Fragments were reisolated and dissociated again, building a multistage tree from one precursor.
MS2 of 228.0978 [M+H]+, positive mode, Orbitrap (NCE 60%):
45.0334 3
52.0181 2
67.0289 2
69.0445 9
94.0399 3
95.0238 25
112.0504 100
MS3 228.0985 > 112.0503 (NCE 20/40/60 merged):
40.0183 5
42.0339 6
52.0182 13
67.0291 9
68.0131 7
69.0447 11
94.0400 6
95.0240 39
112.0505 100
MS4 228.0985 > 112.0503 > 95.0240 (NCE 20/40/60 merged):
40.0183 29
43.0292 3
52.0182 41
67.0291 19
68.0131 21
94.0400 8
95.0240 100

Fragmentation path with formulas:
C9H14N3O4+ -(C5H8O3)-> C4H6N3O+ -(H3N)-> C4H3N2O+
1. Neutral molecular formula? C9H13N3O4
2. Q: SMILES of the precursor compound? Nc1ccn(C2CC(O)C(CO)O2)c(=O)n1
